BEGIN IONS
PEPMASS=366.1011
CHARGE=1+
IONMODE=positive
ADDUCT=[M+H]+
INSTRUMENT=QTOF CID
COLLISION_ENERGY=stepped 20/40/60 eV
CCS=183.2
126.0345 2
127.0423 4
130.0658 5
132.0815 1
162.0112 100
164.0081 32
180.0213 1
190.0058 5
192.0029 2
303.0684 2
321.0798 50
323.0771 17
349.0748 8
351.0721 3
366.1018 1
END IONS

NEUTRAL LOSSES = H3N (ammonia) to 349.0748, CH3NO (formamide (or NH3 + CO)) to 321.0798
FORMULA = C20H16ClN3O2
GROUPS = amide, benzene ring, pyridine, aryl chloride
SMILES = c1ccc2c(c1)CN(C(=O)c1ccc3ccc(Cl)cc3n1)C(C(N)=O)C2
NAME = (3S)-2-(7-chloroquinoline-2-carbonyl)-1,2,3,4-tetrahydroisoquinoline-3-carboxamide
